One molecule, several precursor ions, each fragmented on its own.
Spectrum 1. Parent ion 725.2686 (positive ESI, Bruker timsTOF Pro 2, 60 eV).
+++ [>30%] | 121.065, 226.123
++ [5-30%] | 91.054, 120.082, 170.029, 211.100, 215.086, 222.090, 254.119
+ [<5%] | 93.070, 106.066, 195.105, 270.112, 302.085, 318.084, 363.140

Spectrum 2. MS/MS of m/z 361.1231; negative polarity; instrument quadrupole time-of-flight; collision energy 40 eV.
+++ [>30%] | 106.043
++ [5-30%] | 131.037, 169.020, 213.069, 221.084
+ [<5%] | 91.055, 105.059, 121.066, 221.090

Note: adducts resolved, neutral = 362.1307 from 725.2686 as [2M+H]+; 362.1304 from 361.1231 as [M-H]-.
Q: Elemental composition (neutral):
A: C18H22N2O4S
Q: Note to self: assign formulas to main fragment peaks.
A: from the [2M+H]+ precursor, 254.119 C16H16NO2+; 226.123 C15H16NO+; 121.065 C8H9O+; 120.082 C8H10N+; 91.054 C7H7+
Q: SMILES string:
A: COc1ccccc1CC(=O)Nc1cc(S(=O)(=O)N(C)C)ccc1C
